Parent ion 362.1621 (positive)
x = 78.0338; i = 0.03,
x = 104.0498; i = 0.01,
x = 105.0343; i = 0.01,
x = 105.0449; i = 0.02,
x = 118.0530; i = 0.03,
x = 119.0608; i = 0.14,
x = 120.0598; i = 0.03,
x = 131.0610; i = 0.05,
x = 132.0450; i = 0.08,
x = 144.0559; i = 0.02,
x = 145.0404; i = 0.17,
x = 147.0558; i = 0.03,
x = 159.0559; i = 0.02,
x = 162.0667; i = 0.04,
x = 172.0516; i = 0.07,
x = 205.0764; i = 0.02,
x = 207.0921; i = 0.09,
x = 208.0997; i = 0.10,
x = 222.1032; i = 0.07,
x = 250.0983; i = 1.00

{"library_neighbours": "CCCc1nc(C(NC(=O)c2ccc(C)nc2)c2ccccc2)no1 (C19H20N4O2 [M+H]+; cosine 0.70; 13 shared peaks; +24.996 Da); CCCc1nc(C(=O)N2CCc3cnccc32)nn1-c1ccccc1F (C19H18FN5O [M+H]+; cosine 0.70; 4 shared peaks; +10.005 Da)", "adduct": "[M+H]+", "formula": "C20H19N5O2", "fragments": "250.0983 C15H12N3O+; 145.0404 C8H5N2O+; 119.0608 C7H7N2+", "smiles": "CCCc1nc(C(NC(=O)c2cnc3ccccn23)c2ccccc2)no1", "instrument": "Bruker timsTOF Pro 2", "collision_energy": "40 eV", "ccs": "197.0"}
